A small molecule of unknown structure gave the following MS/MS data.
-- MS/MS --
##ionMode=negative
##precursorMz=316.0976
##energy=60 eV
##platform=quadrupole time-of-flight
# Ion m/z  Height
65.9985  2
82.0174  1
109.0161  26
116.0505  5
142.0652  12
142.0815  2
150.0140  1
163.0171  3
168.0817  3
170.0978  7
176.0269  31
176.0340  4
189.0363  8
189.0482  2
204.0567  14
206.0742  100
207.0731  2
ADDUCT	[M-H]-
FORMULA	C15H16ClN5O
SMILES	O=C(Cn1cnnn1)N1CC2(CCCC2)c2cccc(Cl)c21
